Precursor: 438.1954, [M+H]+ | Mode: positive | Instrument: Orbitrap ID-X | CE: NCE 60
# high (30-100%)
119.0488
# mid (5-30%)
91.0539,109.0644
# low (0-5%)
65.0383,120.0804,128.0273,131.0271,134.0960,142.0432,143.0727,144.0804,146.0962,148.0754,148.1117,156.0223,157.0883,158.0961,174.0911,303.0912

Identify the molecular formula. C23H27N5O2S. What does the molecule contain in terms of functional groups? amide; thioether; benzene ring. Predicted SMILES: c1c(C)cccc1C(=O)NCc1nnc(SCC(=O)Nc2c(C)cccc2CC)n1C.
